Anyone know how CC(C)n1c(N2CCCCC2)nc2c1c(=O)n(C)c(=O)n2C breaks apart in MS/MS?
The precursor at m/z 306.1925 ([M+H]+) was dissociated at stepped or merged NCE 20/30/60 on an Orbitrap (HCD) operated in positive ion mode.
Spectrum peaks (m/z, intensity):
306.1923 (29) (C15H24N5O2+)
264.1454 (100) (C12H18N5O2+)
207.1238 (21)
192.1002 (4) (C9H12N4O+)
179.1289 (27) (C9H15N4+)
111.0914 (14)
84.0806 (5) (C5H10N+)
69.0445 (3)
